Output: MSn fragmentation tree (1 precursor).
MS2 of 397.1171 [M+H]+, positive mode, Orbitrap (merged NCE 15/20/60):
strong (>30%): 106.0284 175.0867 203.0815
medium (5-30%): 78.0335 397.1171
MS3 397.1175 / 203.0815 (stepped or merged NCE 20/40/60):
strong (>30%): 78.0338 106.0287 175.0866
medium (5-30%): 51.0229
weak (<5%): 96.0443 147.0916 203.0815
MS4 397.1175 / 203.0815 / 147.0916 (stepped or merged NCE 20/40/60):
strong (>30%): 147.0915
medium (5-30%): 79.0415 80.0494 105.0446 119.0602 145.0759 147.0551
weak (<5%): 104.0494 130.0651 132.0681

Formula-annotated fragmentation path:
C19H18ClN6O2+, minus C8H7ClN4 gives C11H11N2O2+, minus C2O2 gives C9H11N2+
Q: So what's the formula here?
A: C19H17ClN6O2
Q: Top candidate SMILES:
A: O=C(Nc1ccn(-c2ncccc2Cl)n1)C1CCCN1C(=O)c1ccncc1
